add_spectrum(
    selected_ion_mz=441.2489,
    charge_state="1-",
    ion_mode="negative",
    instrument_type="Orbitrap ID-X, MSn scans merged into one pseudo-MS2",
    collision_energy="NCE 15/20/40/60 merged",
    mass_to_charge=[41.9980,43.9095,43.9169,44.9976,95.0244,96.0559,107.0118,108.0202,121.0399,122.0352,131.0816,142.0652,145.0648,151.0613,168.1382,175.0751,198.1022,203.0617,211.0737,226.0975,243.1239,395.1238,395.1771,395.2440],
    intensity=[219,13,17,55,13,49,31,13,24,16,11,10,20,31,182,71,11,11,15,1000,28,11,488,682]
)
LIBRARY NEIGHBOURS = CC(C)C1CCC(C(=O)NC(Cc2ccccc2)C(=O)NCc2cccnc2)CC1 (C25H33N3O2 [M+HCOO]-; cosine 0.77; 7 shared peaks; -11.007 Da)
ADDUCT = [M+HCOO]-
NEUTRAL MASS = 396.2525
CANDIDATE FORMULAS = C18H32F4N4O (-1.3 ppm), C13H30F2N10O2 (-3.6 ppm), C23H32N4O2 (-4.6 ppm); 22 CHNOPSFCl formulas within 5 ppm
FORMULA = C23H32N4O2
FRAGMENTS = 395.2440 C23H31N4O2-; 226.0975 C13H12N3O-; 168.1382 C10H18NO-; 151.0613 C6H7N4O-; 107.0118 C4HN3O-; 96.0559 C4H6N3-; 41.9980 CNO-
SMILES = CC(C)C1CCC(C(=O)NC(Cc2ccccc2)C(=O)Nc2cnn(C)c2)CC1
